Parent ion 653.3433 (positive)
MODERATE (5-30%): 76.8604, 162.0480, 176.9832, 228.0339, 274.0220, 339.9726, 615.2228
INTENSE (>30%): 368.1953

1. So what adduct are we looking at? [2M+H]+
2. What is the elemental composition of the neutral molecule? C16H26N2O3S
3. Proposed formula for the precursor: C32H53N4O6S2+
4. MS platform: Bruker timsTOF Pro 2
5. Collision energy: 20/40/60 eV combined
6. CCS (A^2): 249.1
